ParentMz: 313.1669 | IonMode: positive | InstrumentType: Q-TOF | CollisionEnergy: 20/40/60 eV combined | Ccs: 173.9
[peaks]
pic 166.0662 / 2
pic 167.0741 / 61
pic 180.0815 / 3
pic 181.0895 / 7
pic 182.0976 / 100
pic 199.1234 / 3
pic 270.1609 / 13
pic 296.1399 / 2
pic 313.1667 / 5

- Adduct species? [M+H]+
- Molecule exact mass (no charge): 312.1586
- What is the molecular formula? C17H20N4O2
- Give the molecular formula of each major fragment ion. 270.1609 C16H20N3O+, 182.0976 C13H12N+, 181.0895 C13H11N+, 180.0815 C13H10N+, 167.0741 C12H9N+
- Molecular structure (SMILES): Cc1cccc(C(NC(=O)C(C)NC(N)=O)c2ccccn2)c1
